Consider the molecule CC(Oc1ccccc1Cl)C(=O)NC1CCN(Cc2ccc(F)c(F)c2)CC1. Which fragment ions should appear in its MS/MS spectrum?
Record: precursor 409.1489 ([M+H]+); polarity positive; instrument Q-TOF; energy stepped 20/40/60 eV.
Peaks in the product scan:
S [above 30% of base peak]	409.1513 [C21H24ClF2N2O2+] / 127.0362 [C7H5F2+]
M [5-30%]	210.1099 [C12H14F2N+] / 82.0659 [C5H8N+]
W [below 5%]	282.1547 / 209.1014 [C12H13F2N+] / 155.0263 [C8H8ClO+] / 208.0944 [C12H12F2N+]
